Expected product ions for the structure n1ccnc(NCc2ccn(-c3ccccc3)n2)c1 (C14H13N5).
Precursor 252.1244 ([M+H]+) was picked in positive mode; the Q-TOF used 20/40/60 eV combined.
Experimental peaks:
{(77.0395; 13) [C6H5+], (89.0394; 3), (103.0549; 5), (116.0501; 7), (117.0578; 12), (130.0657; 15), (157.0768; 100) [C10H9N2+], (252.1252; 5) [C14H14N5+]}
